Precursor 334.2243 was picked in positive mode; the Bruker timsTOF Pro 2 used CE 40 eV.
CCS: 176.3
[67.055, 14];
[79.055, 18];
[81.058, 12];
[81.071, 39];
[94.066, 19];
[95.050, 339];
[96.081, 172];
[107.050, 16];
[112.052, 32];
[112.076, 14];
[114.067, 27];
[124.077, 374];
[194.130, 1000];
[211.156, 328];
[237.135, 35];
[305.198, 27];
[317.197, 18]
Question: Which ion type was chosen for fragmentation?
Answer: [M+H]+
Question: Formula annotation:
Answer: C17H27N5O2
Question: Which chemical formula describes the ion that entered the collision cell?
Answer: C17H28N5O2+
Question: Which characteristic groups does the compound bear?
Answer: amide; secondary amine
Question: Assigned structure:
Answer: Cn1c(CC2CCCCC2NC(=O)C=C2CCNCC2)n[nH]c1=O
